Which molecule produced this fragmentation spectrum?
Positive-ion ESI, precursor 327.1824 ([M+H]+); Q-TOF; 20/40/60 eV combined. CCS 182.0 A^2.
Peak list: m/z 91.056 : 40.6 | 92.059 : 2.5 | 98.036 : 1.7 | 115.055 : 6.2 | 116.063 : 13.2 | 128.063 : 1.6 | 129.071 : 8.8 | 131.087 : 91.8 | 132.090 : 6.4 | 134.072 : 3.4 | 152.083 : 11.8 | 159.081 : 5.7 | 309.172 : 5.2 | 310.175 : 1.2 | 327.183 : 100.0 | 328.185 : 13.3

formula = C18H22N4O2
smiles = Cc1ccccc1C1(C(=O)NCC2CCC(c3ncn[nH]3)O2)CC1
